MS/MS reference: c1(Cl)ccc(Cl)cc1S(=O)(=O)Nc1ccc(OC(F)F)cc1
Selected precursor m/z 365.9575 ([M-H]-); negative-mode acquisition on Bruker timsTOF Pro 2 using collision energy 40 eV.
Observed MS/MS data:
>30%: 137.0282 [C7H4FNO-]	138.0360 [C7H5FNO-]	157.0337	158.0422 [C7H6F2NO-]	198.0114	208.9236 [C6H3Cl2O2S-]	233.9882	250.9904	281.9901. 5-30%: 144.9619 [C6H3Cl2-]	183.9721	210.0368	246.0144	261.9747	301.9961	365.9587 [C13H8Cl2F2NO3S-].
